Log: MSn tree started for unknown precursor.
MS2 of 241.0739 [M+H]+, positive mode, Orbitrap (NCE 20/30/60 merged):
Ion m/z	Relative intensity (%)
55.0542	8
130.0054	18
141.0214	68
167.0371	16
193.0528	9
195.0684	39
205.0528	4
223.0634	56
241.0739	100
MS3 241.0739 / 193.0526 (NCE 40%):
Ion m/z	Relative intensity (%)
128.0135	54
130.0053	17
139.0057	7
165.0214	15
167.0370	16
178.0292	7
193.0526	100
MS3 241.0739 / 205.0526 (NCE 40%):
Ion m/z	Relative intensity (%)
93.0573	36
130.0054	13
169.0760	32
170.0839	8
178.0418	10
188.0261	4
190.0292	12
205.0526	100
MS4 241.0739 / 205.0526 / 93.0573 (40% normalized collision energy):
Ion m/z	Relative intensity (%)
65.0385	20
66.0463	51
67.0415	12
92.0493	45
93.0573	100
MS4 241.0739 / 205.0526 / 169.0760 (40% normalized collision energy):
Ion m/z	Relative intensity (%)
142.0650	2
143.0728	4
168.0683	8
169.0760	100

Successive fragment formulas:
C11H14ClN2O2+, minus CH4O2 gives C10H10ClN2+
C11H14ClN2O2+, minus H4O2 gives C11H10ClN2+, minus C5H3ClN gives C6H7N+
C11H14ClN2O2+, minus H4O2 gives C11H10ClN2+, minus ClH gives C11H9N2+
Question: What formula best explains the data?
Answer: C11H13ClN2O2
Question: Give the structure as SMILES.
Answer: c1cc(N2CCC(C(=O)O)CC2)ncc1Cl
